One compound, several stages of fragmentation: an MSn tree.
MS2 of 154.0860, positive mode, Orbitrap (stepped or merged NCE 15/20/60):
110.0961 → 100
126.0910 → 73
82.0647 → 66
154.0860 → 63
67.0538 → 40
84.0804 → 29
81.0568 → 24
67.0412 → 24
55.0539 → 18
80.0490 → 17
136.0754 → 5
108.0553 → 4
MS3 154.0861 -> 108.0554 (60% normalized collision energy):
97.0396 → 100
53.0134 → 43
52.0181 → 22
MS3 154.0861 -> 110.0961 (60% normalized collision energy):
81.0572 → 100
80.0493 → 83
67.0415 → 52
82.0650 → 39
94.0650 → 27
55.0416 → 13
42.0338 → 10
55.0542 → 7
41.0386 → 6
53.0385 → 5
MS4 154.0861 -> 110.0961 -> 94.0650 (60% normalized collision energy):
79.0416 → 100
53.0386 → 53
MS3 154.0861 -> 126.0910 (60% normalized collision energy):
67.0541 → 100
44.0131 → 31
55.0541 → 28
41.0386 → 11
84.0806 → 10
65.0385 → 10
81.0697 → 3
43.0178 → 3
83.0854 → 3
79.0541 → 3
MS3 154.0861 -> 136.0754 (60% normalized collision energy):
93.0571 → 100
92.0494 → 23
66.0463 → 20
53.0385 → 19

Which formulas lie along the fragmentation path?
C8H12NO2+ -(CO2)-> C7H12N+ -(CH4)-> C6H8N+
C8H12NO2+ -(CO)-> C7H12NO+
C8H12NO2+ -(H2O)-> C8H10NO+
ADDUCT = [M+H]+
FORMULA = C8H11NO2
SMILES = CCc1c(C(=O)O)ccn1C
